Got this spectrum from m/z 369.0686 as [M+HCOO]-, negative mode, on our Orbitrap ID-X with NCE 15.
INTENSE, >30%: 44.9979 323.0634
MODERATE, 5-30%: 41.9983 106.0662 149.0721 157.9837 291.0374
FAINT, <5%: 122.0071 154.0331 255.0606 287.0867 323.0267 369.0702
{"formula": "C15H17ClN2O2S", "smiles": "c1(NC(=O)NCC(OC)c2ccc(Cl)s2)ccccc1C"}
